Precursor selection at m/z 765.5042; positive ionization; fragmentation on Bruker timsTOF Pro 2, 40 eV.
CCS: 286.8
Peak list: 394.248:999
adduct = [2M+Na]+
formula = C22H33N3O2
precursor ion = C44H66N6NaO4+
fragments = 394.248 C22H33N3NaO2+
